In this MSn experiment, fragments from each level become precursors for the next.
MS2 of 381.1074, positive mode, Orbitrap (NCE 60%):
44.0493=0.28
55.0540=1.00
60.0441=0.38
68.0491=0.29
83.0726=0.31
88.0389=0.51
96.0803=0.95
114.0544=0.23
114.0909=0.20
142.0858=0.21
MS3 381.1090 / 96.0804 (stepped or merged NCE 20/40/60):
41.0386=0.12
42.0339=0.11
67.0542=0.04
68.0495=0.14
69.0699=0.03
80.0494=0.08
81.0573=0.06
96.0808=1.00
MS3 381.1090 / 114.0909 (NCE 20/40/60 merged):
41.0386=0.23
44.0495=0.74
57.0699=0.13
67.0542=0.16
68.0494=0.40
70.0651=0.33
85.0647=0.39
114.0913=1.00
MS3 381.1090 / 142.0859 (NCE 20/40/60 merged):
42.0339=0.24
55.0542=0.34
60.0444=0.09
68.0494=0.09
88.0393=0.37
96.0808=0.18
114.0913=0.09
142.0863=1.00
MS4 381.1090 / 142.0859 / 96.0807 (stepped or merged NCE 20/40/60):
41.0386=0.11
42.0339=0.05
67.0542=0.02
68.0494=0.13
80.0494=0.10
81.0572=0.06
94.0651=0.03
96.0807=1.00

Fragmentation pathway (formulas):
C15H20F3N2O4S+, minus C9H10F3NO4S gives C6H10N+
C15H20F3N2O4S+, minus C9H8F3NO3S gives C6H12NO+
C15H20F3N2O4S+, minus C8H8F3NO2S gives C7H12NO2+, minus CH2O2 gives C6H10N+
Give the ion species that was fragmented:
[M+H]+
Top-ranked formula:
C15H19F3N2O4S
Q: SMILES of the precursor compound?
C1CC(NS(=O)(=O)c2ccc(C(F)(F)F)cc2C)CCN1CC(=O)O
